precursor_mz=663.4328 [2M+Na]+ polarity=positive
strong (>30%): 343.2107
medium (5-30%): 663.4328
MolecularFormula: C17H28N4O2. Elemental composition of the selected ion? C34H56N8NaO4+. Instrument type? Bruker timsTOF Pro 2. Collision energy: 20 eV. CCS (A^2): 248.3.
